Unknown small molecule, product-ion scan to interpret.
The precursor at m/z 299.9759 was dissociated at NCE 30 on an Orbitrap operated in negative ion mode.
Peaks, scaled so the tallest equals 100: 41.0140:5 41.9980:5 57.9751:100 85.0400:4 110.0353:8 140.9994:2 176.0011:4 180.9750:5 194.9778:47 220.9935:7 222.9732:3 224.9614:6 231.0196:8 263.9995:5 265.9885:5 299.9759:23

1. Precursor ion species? [M-H]-
2. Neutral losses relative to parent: ClH (hydrogen chloride) to 263.9995
3. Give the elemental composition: C11H9Cl2N3OS
4. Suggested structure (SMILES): Cc1n[nH]c(SCc2ccc(Cl)cc2Cl)nc1=O
5. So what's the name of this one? 3-((2,4-dichlorobenzyl)thio)-6-methyl-1,2,4-triazin-5(4H)-one
